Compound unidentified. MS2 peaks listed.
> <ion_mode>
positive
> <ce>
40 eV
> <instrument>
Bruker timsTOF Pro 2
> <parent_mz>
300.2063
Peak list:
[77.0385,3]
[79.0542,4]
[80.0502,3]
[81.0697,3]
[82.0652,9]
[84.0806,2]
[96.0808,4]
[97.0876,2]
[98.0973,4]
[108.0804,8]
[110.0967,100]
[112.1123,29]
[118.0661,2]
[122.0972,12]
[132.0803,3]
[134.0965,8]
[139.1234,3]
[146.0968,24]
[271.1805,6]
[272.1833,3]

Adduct [M+H]+ -> M = 300.2063 - 1.0073 = 299.1990 Da
Of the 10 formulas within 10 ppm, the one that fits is C18H25N3O (-2.5 ppm, RDBE 8).
Sub-formulas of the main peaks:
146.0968 C10H12N+, loss of C8H14N2O
122.0972 C8H12N+, loss of C10H14N2O
112.1123 C7H14N+, loss of C11H12N2O
110.0967 C7H12N+, loss of C11H14N2O
82.0652 C5H8N+, loss of C13H18N2O
Observed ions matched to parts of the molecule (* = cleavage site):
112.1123 *C1(C2CCNC2)CC1
110.0967 *C1(C2CCNC2)CC1
The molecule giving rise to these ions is CC1Cc2ccccc2N1C(=O)CNC1(C2CCNC2)CC1 (C18H25N3O).
Some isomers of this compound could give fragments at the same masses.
